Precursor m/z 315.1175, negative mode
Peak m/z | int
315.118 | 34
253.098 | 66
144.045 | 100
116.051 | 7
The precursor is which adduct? [M-H]-. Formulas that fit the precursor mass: C11H19F3N2O5 (+0.5 ppm), C17H20N2O2S (+0.7 ppm), C13H23ClF2O4 (-1.6 ppm), C14H24ClF3S (+2.7 ppm), C12H15F3N6O (-3.7 ppm); 53 CHNOPSFCl formulas within 10 ppm. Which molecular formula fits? C17H20N2O2S. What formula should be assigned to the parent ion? C17H19N2O2S-. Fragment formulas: 253.098 C15H13N2O2-; 144.045 C9H6NO-; 116.051 C8H6N-. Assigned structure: CCSC1CCCC1NC(=O)c1cc2ccccc2c(=O)[nH]1. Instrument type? Bruker timsTOF Pro 2. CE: 20/40/60 eV combined. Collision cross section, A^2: 178.7.
